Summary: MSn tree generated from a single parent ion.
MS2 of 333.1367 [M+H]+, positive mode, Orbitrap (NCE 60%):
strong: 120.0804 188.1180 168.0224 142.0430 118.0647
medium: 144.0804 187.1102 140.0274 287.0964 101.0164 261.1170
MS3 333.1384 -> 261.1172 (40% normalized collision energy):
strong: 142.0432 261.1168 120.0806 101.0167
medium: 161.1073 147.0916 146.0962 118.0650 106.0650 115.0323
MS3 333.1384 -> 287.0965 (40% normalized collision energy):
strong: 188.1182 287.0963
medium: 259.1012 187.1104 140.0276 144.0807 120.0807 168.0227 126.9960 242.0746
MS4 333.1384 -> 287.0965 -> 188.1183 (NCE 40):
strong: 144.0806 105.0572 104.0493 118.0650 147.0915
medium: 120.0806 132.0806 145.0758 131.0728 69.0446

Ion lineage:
C16H21N4O2S+ -(C3H4O2)-> C13H17N4S+
C16H21N4O2S+ -(C2H6O)-> C14H15N4OS+
Q: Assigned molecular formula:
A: C16H20N4O2S
Q: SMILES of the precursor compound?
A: CCOC(=O)c1sc(N2CCN(c3ccccc3)CC2)nc1N
Q: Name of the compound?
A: Ethyl 4-amino-2-(4-phenylpiperazin-1-yl)-1,3-thiazole-5-carboxylate
